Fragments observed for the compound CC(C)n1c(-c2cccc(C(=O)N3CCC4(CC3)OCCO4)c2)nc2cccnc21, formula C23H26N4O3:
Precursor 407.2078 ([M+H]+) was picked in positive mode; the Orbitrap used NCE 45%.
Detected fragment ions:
S, over 30%: [83.049 [C5H7O+], 222.066 [C13H8N3O+], 239.093, 321.135 [C18H17N4O2+], 365.160 [C20H21N4O3+]]
M, 5 to 30%: [127.075 [C7H11O2+], 194.071 [C12H8N3+], 251.093 [C14H11N4O+], 266.092, 303.124 [C18H15N4O+]]
W, up to 5%: [264.113 [C16H14N3O+], 407.207 [C23H27N4O3+]]
